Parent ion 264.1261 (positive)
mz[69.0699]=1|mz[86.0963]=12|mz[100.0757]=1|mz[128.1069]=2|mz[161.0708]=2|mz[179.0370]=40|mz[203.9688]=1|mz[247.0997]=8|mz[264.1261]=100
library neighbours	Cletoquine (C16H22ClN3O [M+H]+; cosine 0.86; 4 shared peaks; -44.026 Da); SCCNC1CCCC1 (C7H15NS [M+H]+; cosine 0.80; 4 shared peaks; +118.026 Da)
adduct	[M+H]+
candidate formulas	C14H18ClN3 (-0.4 ppm), C9H15F2N5O2 (-2.1 ppm), C12H14FN5O (+2.2 ppm), C12H22FNS2 (+4.0 ppm), C10H19FN3O2P (-4.1 ppm); 7 CHNOPSFCl formulas within 5 ppm
formula	C14H18ClN3
precursor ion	C14H19ClN3+
neutral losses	H3N (ammonia) to 247.0997
class	Organoheterocyclic compounds > Quinolines and derivatives > Aminoquinolines and derivatives
groups	primary amine; benzene ring; pyridine; aryl chloride
name	Didesethyl Chloroquine
smiles	CC(CCCN)Nc1ccnc2cc(Cl)ccc12
instrument	Orbitrap ID-X
collision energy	20% (normalized)
